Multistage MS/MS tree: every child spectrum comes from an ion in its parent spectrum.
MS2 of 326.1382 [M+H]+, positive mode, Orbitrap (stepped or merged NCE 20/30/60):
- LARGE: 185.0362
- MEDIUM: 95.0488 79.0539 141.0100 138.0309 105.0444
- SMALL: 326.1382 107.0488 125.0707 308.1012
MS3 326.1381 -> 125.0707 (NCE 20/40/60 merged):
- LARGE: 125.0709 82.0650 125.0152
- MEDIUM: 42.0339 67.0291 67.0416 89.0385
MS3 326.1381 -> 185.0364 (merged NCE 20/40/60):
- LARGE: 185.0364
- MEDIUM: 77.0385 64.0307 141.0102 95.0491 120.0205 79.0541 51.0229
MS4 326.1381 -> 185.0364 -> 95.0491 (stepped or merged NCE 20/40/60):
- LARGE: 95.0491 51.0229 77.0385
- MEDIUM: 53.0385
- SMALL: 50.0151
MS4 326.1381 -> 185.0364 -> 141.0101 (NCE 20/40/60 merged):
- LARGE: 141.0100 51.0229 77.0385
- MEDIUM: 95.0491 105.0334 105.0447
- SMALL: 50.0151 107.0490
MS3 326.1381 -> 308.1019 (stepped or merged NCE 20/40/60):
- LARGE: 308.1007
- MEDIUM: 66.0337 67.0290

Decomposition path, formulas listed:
C14H21ClN5O2+ -(C5H11N5)-> C9H10ClO2+ -(C2H4O)-> C7H6ClO+
C14H21ClN5O2+ -(H4N)-> C14H17ClN4O2+
Formula	C14H20ClN5O2
Smiles	CCCCn1nnnc1NCc1cc(Cl)c(OC)c(OC)c1
